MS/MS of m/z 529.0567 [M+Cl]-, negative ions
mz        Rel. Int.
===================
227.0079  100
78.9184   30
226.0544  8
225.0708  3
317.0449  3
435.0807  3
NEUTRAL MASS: 494.0875
FORMULA: C22H27BrN2O4S
FRAGMENTS: 227.0079 C10H12BrO-; 78.9184 Br-
DIAGNOSTIC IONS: 78.9184 = bromide
SMILES: c1cc(NC(=O)COc2cc(C)c(Br)cc2C(C)C)ccc1S(=O)(=O)N1CCCC1
NAME: 2-(4-bromo-2-isopropyl-5-methylphenoxy)-N-[4-(1-pyrrolidinylsulfonyl)phenyl]acetamide
INSTRUMENT: Orbitrap ID-X
COLLISION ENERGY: NCE 60
